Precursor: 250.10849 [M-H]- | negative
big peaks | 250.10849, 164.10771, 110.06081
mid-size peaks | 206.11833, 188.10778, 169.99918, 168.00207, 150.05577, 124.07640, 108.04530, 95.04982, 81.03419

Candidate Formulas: C13H17NO4 (0.0 ppm), C11H19F2NOS (+0.9 ppm), C8H18ClN5O2 (+3.4 ppm), C7H18N5O3P (+4.1 ppm), C10H18FNO5 (-4.5 ppm)
Formula: C13H17NO4
Fragments: 206.11833 C12H16NO2-; 188.10778 C12H14NO-; 164.10771 C10H14NO-; 124.07640 C7H10NO-; 110.06081 C6H8NO-
Smiles: C1CCCC(C(=O)O)N1C(=O)c1oc(C)cc1C
Instrument: Orbitrap ID-X
Collision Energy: NCE 30
